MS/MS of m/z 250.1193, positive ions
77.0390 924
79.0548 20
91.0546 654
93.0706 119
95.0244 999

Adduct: [M+H]+
Formula: C12H15N3O3
Name: rac-(1R,5R,6S)-6-(1H-pyrazole-5-amido)bicyclo[3.2.0]heptane-3-carboxylic acid
Smiles: O=C(NC1CC2CC(C(=O)O)CC21)c1ccn[nH]1
Instrument: Bruker timsTOF Pro 2
Collision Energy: 60 eV
Ccs: 159.6
